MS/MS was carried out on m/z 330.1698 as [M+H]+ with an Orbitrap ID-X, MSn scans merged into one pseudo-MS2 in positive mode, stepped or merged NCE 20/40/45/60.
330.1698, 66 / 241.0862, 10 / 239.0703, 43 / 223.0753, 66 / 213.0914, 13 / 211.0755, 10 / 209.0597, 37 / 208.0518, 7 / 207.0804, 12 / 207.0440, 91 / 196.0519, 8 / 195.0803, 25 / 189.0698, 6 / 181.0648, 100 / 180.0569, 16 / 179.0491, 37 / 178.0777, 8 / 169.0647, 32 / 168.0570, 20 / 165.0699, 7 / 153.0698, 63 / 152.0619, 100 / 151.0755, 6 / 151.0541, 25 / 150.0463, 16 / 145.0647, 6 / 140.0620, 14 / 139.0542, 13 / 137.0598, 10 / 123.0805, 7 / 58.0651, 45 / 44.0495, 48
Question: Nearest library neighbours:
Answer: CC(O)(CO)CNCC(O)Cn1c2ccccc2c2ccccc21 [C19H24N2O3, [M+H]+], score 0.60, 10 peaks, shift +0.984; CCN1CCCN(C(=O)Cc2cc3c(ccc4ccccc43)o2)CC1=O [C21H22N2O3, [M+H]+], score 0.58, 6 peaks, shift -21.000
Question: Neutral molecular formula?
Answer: C19H23NO4
Question: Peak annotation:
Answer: 223.0753 C15H11O2+, 181.0648 C13H9O+, 153.0698 C12H9+
Question: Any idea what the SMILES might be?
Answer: COC1=CC2C3Cc4ccc(OC)c(O)c4C2(CCN3C)CC1=O
Question: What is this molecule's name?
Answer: Sinomenine
Question: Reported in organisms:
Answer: Sinomenium acutum, Stephania cephalantha
